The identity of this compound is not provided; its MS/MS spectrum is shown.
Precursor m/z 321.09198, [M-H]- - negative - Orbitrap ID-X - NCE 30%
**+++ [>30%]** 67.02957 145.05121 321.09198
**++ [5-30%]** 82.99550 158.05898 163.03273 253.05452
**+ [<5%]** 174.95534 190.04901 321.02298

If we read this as [M-H]-, the neutral should be 321.09198 + 1.0073 = 322.0993 Da.
5 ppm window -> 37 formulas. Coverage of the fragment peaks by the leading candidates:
C16H14N6S -2.5 ppm, 99%
C10H13F3N6O3 -2.7 ppm, 95%
C11H17F2N4O3P -4.3 ppm, 91%
C9H19N6O3PS +4.8 ppm, 99%
Candidate C16H14N6S preferred (-2.5 ppm, RDBE 13); candidates such as C9H19N6O3PS achieve the same coverage only with more heteroatom kinds.
Explaining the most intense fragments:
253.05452 C13H9N4S-, loss of C3H4N2
163.03273 C8H7N2S-, loss of C8H6N4
145.05121 C7H5N4-, loss of C9H8N2S
82.99550 C4H3S-, loss of C12H10N6
67.02957 C3H3N2-, loss of C13H10N4S
Substructure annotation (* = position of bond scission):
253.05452 *C(CNc1ncnc2ncccc12)c1ccsc1
163.03273 *C(c1ccsc1)n1cccn1
145.05121 *Nc1ncnc2ncccc12
82.99550 *c1ccsc1
Annotation: c1cnc2ncnc(NCC(c3ccsc3)n3cccn3)c2c1, C16H14N6S
Why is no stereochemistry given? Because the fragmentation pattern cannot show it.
